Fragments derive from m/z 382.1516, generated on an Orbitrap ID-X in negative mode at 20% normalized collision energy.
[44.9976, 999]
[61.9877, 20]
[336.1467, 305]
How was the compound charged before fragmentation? [M+HCOO]-. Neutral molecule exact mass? 337.1539. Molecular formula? C18H19N5O2. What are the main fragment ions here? 336.1467 C18H18N5O2-. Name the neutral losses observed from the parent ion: CH2O2 (formic acid from the adduct) to 336.1467. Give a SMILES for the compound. CC(C)(C)c1ccc(Oc2nnnn2-c2ccc(C(N)=O)cc2)cc1.
